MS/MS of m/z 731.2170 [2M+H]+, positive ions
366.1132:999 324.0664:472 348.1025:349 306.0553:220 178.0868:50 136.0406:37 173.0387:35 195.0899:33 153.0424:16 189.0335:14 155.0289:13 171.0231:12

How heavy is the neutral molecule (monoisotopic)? 365.1045. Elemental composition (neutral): C16H19N3O5S. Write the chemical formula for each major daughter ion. 178.0868 C10H12NO2+; 136.0406 C7H6NO2+. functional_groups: carboxylic acid; aniline nitrogen; sulfonamide; benzene ring; imidazole. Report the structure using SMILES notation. CC(C)Oc1ccc(C(=O)O)cc1NS(=O)(=O)c1cnc2n1CCC2. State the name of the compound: 4-(propan-2-yloxy)-3-{5H,6H,7H-pyrrolo[1,2-a]imidazole-3-sulfonamido}benzoic acid. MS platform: Bruker timsTOF Pro 2. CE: 40 eV. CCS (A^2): 248.3.
